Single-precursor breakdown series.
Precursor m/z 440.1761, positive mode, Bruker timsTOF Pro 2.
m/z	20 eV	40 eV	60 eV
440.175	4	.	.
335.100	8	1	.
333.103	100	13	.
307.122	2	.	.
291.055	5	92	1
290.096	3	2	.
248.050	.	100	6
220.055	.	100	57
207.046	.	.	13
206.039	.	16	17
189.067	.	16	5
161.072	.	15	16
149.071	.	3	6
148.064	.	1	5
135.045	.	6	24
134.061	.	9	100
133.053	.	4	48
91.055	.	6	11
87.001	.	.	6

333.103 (C15H17N4O3S+) dominates at low energy and 134.061 (C8H8NO+) at high energy.
Question: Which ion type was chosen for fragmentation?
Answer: [M+H]+
Question: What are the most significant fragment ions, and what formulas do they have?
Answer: 333.103 C15H17N4O3S+; 220.055 C10H10N3OS+; 206.039 C9H8N3OS+; 189.067 C10H9N2O2+; 161.072 C9H9N2O+; 134.061 C8H8NO+; 91.055 C7H7+
Question: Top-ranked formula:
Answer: C22H25N5O3S
Question: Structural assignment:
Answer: O=C(NCc1ccccc1)NC(=O)CSc1nnc(-c2ccc(OC)cc2)n1C(C)C
